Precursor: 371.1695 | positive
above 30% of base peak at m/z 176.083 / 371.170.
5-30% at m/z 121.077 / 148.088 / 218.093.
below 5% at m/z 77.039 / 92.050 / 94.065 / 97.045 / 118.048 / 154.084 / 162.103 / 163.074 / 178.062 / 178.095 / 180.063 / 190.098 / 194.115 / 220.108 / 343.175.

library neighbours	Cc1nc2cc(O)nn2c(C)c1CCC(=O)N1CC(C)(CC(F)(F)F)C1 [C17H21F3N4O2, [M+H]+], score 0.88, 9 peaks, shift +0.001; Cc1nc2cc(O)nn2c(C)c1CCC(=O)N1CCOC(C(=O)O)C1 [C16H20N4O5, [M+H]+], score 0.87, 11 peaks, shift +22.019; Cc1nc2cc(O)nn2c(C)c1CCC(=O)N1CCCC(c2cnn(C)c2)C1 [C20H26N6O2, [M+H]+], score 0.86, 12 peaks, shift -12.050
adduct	[M+H]+
formula	C17H21F3N4O2
smiles	Cc1nc2cc(O)nn2c(C)c1CCC(=O)N1CCC(C(F)(F)F)CC1
name	3-{2-hydroxy-5,7-dimethylpyrazolo[1,5-a]pyrimidin-6-yl}-1-[4-(trifluoromethyl)piperidin-1-yl]propan-1-one
instrument	Bruker timsTOF Pro 2
collision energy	stepped 20/40/60 eV
ccs	185.1
